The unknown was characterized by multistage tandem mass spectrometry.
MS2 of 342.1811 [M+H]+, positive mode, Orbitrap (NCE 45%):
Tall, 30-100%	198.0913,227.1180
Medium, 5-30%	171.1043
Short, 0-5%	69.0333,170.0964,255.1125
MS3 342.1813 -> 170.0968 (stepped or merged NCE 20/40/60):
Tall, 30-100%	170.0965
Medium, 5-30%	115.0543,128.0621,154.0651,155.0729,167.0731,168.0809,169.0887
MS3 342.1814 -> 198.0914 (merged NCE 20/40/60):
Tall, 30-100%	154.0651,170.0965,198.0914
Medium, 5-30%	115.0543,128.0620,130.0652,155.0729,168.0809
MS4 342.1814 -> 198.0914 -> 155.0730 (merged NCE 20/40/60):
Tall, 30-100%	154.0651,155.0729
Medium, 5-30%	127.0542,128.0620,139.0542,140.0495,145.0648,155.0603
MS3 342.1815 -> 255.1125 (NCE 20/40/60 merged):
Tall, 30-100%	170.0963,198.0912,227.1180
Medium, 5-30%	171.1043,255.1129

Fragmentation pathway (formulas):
C19H24N3O3+ -(C7H12N2O3)-> C12H12N+
C19H24N3O3+ -(C6H12N2O2)-> C13H12NO+ -(C2H3O)-> C11H9N+
C19H24N3O3+ -(C4H9NO)-> C15H15N2O2+
FORMULA: C19H23N3O3
SMILES: c1(C)c(CC)nc2ccccc2c1C(=O)NCC(=O)N1CCOCC1
